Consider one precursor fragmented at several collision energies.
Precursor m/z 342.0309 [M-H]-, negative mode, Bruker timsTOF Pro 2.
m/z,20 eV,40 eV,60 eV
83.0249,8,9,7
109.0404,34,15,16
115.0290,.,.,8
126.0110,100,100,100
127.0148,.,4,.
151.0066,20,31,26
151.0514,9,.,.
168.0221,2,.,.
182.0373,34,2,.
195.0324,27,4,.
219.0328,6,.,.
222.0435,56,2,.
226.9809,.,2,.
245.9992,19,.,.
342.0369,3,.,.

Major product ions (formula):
245.9992 C9H9ClNO3S-, 182.0373 C9H9ClNO-, 126.0110 C6H5ClN-
Which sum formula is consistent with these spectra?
C13H14ClN3O4S
Canonical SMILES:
Cc1nc(CS(=O)(=O)C(C)C(=O)Nc2ccc(Cl)cc2)no1
What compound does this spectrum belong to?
N-(4-chlorophenyl)-2-[(5-methyl-1,2,4-oxadiazol-3-yl)methanesulfonyl]propanamide
